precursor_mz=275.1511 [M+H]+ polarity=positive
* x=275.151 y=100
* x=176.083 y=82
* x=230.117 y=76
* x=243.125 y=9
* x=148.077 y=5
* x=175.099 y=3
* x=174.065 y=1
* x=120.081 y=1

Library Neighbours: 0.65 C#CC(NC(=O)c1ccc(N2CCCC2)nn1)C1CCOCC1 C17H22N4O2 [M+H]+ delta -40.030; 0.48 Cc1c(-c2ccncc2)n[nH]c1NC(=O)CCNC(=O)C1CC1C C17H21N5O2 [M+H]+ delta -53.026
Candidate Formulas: C9H21F3N4S (-0.3 ppm), C14H18N4O2 (+3.1 ppm), C13H22O6 (+8.0 ppm), C11H22N4O2S (-9.2 ppm); 13 CHNOPSFCl formulas within 10 ppm
Formula: C14H18N4O2
Neutral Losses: CH4O (methanol) to 243.125
Rdbe: 8
Smiles: C#CC(COC)NC(=O)c1ccc(N2CCCC2)nn1
Instrument: Bruker timsTOF Pro 2
Collision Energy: 20 eV
Ccs: 171.9
